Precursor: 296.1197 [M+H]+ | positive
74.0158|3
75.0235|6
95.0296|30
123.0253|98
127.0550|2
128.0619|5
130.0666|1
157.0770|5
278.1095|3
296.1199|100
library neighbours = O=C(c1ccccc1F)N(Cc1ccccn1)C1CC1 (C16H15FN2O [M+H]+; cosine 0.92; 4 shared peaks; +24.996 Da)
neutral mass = 295.1121
candidate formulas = C17H14FN3O (+1.1 ppm), C6H17ClF3N7O (-3.7 ppm), C15H19FNO2P (-4.5 ppm), C20H13N3 (+5.0 ppm), C13H20ClF2NO2 (-8.9 ppm); 29 CHNOPSFCl formulas within 10 ppm
formula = C17H14FN3O
fragments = 278.1095 C17H13FN3+, 123.0253 C7H4FO+, 95.0296 C6H4F+
smiles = Cc1n[nH]c(-c2ccccc2)c1NC(=O)c1ccccc1F
instrument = Bruker timsTOF Pro 2
collision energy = 20/40/60 eV combined
ccs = 170.9
